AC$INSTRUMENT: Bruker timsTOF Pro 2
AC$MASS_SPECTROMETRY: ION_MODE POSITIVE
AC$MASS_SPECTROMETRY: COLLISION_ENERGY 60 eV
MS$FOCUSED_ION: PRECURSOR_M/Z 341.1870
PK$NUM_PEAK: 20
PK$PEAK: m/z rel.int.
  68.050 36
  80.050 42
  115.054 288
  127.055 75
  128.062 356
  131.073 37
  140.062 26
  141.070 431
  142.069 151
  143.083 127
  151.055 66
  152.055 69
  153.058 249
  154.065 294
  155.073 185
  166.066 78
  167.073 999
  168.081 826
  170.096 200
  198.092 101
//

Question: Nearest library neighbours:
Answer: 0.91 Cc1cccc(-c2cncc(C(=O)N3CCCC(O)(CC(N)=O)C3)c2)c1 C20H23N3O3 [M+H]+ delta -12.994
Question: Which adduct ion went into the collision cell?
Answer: [M+H]+
Question: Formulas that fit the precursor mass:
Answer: C20H24N2O3 (+3.0 ppm), C18H21FN6 (-4.3 ppm), C15H30FO5P (-5.2 ppm), C16H28F3O2P (+5.4 ppm), C13H29N2O6P (+10.0 ppm); 41 CHNOPSFCl formulas within 10 ppm
Question: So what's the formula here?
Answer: C20H24N2O3
Question: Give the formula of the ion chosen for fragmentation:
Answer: C20H25N2O3+
Question: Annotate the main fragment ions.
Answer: 168.081 C12H10N+, 167.073 C12H9N+, 154.065 C11H8N+
Question: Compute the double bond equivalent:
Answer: 10
Question: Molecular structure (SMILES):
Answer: c1ncc(C(=O)N2CC(OC)CC2COC)cc1-c1cccc(C)c1
